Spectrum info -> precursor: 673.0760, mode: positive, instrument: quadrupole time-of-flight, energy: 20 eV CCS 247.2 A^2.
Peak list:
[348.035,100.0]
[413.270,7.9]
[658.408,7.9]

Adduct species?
[2M+Na]+
What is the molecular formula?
C14H15NO4S2
